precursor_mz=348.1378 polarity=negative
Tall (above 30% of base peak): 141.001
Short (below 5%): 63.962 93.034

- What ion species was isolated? [M-H]-
- Assigned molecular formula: C17H23N3O3S
- Structure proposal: C(C)(C)n1nc(C)cc1NC(=O)CCCS(=O)(=O)c1ccccc1
- Instrument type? Orbitrap ID-X
- Which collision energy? NCE 30
